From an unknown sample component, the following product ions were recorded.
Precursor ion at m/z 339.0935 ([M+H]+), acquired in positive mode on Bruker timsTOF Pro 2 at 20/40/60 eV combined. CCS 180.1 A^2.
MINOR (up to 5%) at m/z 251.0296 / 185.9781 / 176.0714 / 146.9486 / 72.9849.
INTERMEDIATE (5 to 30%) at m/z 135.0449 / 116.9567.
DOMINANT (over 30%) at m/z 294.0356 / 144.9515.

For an [M+H]+ ion, the uncharged species has mass 339.0935 - 1.0073 = 338.0862 Da.
Taking C16H19ClN2O2S from the 102 candidates at 10 ppm (+1.9 ppm error, RDBE 8).
Peak-by-peak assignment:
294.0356 C14H13ClNO2S+, loss of dimethylamine or ethylamine (C2H7N)
176.0714 C10H10NO2+, loss of C6H10ClNS
144.9515 C5H2ClOS+, loss of C11H18N2O
116.9567 C4H2ClS+, loss of C12H18N2O2
We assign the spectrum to 5-chloro-N-[2-(dimethylamino)-2-(4-methoxyphenyl)ethyl]thiophene-2-carboxamide, formula C16H19ClN2O2S, SMILES O(C)c1ccc(C(CNC(=O)c2ccc(Cl)s2)N(C)C)cc1.
